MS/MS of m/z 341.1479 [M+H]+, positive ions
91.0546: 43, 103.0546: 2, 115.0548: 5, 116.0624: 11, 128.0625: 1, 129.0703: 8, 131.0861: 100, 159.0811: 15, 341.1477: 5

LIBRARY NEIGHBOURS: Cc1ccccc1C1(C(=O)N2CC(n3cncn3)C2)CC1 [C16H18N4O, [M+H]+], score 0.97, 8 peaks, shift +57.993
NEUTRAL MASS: 340.1399
FORMULA: C17H19F3N2O2
GROUPS: amide; benzene ring; pyrrolidine; trifluoromethyl
SMILES: Cc1ccccc1C1(C(=O)N2CC(C(N)=O)C(C(F)(F)F)C2)CC1
INSTRUMENT: Bruker timsTOF Pro 2
COLLISION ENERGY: 20/40/60 eV combined
CCS: 169.9
